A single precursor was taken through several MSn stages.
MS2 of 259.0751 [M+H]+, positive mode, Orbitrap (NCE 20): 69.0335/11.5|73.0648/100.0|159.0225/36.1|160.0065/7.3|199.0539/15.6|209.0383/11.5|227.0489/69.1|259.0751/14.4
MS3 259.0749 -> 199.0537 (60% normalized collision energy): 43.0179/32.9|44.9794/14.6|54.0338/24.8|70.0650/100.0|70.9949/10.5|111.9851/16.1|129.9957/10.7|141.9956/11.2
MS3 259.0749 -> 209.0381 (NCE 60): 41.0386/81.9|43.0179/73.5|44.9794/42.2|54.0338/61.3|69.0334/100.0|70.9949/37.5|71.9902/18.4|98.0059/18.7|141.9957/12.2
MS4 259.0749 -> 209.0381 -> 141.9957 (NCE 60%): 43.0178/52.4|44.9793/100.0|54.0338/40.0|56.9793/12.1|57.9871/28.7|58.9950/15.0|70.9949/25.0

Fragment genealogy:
C10H15N2O4S+ -(C2H4O2)-> C8H11N2O2S+
C10H15N2O4S+ -(CH6O2)-> C9H9N2O2S+ -(C4H5N)-> C5H4NO2S+
Question: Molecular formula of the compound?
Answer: C10H14N2O4S
Question: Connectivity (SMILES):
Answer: COC(C)(C)C(=O)NCc1nc(C(=O)O)cs1
